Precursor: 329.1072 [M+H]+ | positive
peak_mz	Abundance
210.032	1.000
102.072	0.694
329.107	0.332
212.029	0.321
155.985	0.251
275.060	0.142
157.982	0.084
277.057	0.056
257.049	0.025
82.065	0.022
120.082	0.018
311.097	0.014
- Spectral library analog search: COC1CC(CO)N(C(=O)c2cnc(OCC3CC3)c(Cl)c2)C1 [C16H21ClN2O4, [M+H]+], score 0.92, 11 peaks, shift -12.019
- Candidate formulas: C15H18ClFN2O3 (+2.8 ppm), C17H17N2O3P (+6.8 ppm), C12H19ClF6O (-9.0 ppm); 72 CHNOPSFCl formulas within 10 ppm
- Neutral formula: C15H18ClFN2O3
- Annotated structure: O=C(c1cnc(OCC2CC2)c(Cl)c1)N1CC(F)CC1CO
- MS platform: Bruker timsTOF Pro 2
- Collision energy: 20 eV
- CCS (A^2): 180.6
